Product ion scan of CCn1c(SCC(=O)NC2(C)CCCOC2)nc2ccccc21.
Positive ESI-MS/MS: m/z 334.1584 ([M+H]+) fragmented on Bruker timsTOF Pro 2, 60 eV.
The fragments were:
strong (>30%): 119.0610 163.0332 177.0491 191.0646 157.0768
medium (5-30%): 150.0250 132.0686 151.0331
CCS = 181.8
